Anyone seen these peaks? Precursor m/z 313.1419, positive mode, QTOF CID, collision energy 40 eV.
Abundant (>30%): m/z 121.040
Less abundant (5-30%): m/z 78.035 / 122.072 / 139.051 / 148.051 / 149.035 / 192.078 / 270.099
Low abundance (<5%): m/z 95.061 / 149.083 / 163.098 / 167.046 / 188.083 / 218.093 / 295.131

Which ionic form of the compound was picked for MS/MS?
[M+H]+
Formula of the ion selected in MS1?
C15H17N6O2+
Main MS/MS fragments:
192.078 C9H10N3O2+, 148.051 C7H6N3O+, 122.072 C6H8N3+, 121.040 C6H5N2O+, 78.035 C5H4N+
Formula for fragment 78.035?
C5H4N+
Identify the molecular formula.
C15H16N6O2
Can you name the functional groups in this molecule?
amide; aniline nitrogen; pyridine; piperazine
Deduced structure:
NC(=O)c1ccc(C(=O)N2CCN(c3cnccn3)CC2)nc1
